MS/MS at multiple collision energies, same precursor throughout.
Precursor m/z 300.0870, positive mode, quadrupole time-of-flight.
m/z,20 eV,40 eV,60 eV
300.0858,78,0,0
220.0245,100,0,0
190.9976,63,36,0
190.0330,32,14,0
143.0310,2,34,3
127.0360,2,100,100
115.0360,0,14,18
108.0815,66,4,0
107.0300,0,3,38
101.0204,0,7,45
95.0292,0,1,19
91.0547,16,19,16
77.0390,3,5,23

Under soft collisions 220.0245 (C8H8F2NO2S+) leads; under hard collisions 127.0360 (C7H5F2+) leads.
{"adduct": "[M+H-H2O]+", "fragments": "220.0245 C8H8F2NO2S+, 190.9976 C7H5F2O2S+, 190.0330 C7H9FNO2S+, 127.0360 C7H5F2+, 115.0360 C6H5F2+, 95.0292 C6H4F+, 91.0547 C7H7+, 77.0390 C6H5+", "formula": "C14H17F2NO3S", "smiles": "Cc1cc(F)c(S(=O)(=O)NCC2CC3CCC2O3)cc1F"}
